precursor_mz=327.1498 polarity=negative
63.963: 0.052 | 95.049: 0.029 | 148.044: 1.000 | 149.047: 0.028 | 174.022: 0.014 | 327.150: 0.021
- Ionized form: [M-H]-
- Formula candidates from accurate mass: C15H30Cl2O3 (-0.4 ppm), C14H24N4O3S (+0.5 ppm), C9H19F3N8O2 (-3.7 ppm), C16H22F2N2O3 (-8.4 ppm); 41 CHNOPSFCl formulas within 10 ppm
- Formula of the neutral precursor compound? C14H24N4O3S
- Structural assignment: CCC(C)n1nc(NC(=O)N2CCCS(=O)(=O)CC2)cc1C
- Which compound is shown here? N-[1-(butan-2-yl)-5-methyl-1H-pyrazol-3-yl]-1,1-dioxo-1lambda6,4-thiazepane-4-carboxamide
- Instrument: Bruker timsTOF Pro 2
- Which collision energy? stepped 20/40/60 eV
- Collision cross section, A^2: 184.2
